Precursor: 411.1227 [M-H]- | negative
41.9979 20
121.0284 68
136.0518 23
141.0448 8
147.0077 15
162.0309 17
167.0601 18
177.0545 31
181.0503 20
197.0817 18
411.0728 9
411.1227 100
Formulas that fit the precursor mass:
C21H21ClN4O3 (-0.6 ppm), C13H21N10O2PS (-1.8 ppm), C24H19F3O3 (+3.3 ppm); 101 CHNOPSFCl formulas within 5 ppm
Which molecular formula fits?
C21H21ClN4O3
Determine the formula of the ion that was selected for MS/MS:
C21H20ClN4O3-
Is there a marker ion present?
41.9979 = cyanate
Canonical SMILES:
COc1ccc(CC(=O)NN=Cc2c(C)nn(-c3ccccc3)c2Cl)cc1OC
Instrument:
Orbitrap ID-X
Collision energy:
merged NCE 20/30/60
